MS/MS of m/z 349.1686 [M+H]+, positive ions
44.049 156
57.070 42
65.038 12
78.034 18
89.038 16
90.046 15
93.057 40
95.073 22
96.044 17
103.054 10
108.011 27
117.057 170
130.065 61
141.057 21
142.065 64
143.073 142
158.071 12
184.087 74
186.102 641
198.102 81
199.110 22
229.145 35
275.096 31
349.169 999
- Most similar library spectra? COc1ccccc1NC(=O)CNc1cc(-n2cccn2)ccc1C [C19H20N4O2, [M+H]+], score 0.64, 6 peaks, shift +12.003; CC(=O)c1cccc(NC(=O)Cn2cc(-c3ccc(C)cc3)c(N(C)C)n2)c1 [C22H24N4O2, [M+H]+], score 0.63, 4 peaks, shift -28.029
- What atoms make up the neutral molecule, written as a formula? C17H24N4O2S
- Fragmentation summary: 275.096 C13H15N4OS+; 229.145 C13H17N4+; 198.102 C12H12N3+; 186.102 C11H12N3+; 184.087 C11H10N3+; 117.057 C8H7N+; 57.070 C4H9+; 44.049 C2H6N+
- Product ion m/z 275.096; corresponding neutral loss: C4H10O
- Structure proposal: C(CNS(=O)(=O)CCCC)n1nc(-c2ccccn2)cc1C1CC1
- Instrument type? Orbitrap ID-X, MSn scans merged into one pseudo-MS2
- Collision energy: merged NCE 15/20/40/45/60
